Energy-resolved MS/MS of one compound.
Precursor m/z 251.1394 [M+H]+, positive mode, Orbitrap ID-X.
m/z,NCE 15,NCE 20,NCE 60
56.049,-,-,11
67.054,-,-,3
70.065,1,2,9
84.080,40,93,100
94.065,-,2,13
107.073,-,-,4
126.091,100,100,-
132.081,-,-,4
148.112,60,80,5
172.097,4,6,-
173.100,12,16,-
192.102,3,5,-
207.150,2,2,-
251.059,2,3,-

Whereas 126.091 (C7H12NO+) is the most intense fragment under gentle conditions, 84.080 (C5H10N+) prevails under harsh ones.
For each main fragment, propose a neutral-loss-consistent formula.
148.112 C10H14N+, 126.091 C7H12NO+, 94.065 C6H8N+, 84.080 C5H10N+, 56.049 C3H6N+
Composition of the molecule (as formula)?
C13H18N2O3
What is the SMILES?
C1CCN(C(C)=O)C(c2ccc(C(=O)O)n2C)C1
Compound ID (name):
5-(1-acetylpiperidin-2-yl)-1-methyl-1H-pyrrole-2-carboxylic acid
